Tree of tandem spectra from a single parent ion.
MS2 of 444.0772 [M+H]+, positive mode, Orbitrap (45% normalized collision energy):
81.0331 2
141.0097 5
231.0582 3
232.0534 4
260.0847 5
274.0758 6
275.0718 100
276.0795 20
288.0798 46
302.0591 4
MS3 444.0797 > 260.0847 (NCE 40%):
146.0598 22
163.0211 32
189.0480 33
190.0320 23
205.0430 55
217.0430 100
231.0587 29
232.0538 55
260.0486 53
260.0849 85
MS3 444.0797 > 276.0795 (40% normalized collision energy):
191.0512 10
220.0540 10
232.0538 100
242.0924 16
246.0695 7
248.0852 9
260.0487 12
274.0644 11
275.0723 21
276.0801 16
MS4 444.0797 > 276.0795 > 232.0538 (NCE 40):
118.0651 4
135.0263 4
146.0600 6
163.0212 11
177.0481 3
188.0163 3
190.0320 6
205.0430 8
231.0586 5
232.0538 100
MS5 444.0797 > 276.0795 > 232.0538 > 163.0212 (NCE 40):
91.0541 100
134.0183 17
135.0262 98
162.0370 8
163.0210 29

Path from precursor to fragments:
C21H19ClN3O4S+ -(C8H5ClO3)-> C13H14N3OS+
C21H19ClN3O4S+ -(C8H5ClO2)-> C13H14N3O2S+ -(C2H4O)-> C11H10N3OS+
1. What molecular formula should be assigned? C21H18ClN3O4S
2. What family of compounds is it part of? Benzoxazines / Benzoxazinones
3. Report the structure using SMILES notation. Cc1sc(NC(=O)COc2ccc(Cl)cc2)nc1-c1ccc2c(c1)NC(=O)C(C)O2
